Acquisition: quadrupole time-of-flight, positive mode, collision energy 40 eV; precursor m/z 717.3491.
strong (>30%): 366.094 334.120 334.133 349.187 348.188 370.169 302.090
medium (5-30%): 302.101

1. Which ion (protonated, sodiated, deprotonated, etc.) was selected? [2M+Na]+
2. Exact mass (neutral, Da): 347.1809
3. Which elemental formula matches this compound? C19H23F2N3O
4. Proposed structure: N#CC1CCN(C(=O)NCC2(c3c(F)cccc3F)CCCC2)CC1
